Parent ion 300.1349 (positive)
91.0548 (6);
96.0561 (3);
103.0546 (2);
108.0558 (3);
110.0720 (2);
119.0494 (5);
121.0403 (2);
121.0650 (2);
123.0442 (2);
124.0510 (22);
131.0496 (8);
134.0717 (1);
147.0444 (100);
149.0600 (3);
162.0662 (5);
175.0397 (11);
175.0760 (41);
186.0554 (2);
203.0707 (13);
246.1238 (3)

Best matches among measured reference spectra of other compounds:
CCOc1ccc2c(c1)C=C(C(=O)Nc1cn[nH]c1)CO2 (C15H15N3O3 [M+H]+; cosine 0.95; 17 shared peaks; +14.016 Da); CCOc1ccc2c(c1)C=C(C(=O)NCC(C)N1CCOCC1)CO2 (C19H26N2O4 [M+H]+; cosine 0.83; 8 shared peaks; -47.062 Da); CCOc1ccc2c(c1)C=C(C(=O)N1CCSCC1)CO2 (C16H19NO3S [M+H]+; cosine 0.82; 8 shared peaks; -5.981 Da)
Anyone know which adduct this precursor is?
[M+H]+
What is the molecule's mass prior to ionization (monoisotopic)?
299.1270
What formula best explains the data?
C16H17N3O3
Substructures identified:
amide, benzene ring, pyrazole
Resolved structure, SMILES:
CCOc1ccc2c(c1)C=C(C(=O)Nc1cnn(C)c1)CO2
Which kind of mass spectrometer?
Bruker timsTOF Pro 2
Collision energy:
40 eV
CCS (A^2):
182.8
